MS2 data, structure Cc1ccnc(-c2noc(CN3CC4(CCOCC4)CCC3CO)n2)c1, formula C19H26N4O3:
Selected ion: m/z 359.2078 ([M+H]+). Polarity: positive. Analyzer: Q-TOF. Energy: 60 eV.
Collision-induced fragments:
high, above 30% of base peak: 88.076 [C4H10NO+]; 198.149 [C11H20NO2+] | mid, 5-30%: 79.055 [C6H7+]; 81.070 [C6H9+]; 91.055 [C7H7+]; 93.070 [C7H9+]; 109.065 [C7H9O+]; 154.123 [C9H16NO+]
